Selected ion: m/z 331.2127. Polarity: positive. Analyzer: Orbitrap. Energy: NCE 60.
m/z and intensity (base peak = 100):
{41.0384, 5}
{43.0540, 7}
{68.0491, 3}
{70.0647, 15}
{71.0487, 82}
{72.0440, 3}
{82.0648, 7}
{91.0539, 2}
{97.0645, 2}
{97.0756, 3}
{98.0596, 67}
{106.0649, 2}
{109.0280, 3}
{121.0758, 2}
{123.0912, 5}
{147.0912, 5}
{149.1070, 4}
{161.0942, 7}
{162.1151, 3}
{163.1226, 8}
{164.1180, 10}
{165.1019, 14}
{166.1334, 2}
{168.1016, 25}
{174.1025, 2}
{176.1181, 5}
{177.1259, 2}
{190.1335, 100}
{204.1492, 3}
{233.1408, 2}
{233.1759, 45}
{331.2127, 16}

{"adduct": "[M+H]+", "formula": "C18H26N4O2", "rdbe": "8", "smiles": "Cc1nc(C2CC2)nc(N2CCN(C(=O)C3CCCO3)CC2)c1C"}
